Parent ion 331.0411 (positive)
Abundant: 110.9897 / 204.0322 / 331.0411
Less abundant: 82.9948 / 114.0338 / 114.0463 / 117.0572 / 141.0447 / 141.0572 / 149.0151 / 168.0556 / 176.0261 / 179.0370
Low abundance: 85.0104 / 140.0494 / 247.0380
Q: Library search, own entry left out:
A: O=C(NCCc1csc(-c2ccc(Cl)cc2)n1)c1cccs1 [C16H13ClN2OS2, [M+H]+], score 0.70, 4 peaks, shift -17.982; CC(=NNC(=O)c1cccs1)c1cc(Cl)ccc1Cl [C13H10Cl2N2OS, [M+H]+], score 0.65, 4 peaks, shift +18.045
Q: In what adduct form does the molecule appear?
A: [M+H]+
Q: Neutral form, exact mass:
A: 330.0342
Q: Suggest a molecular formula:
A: C15H11ClN4OS
Q: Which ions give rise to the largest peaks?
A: 204.0322 C10H7ClN3+; 179.0370 C9H8ClN2+; 141.0447 C9H5N2+; 110.9897 C5H3OS+; 82.9948 C4H3S+
Q: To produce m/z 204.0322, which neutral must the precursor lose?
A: C5H5NOS
Q: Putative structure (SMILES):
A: O=C(NN=Cc1cn[nH]c1-c1ccc(Cl)cc1)c1cccs1
Q: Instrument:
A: Orbitrap ID-X, MSn scans merged into one pseudo-MS2
Q: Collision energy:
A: merged NCE 20/30/40/60
